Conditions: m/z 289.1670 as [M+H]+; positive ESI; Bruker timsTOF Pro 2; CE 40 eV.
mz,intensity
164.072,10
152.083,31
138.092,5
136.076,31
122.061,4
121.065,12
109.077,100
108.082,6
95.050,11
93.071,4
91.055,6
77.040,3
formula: C15H20N4O2
smiles: n1c(CCNC(=O)N2CCCc3occc3C2)ccn1C
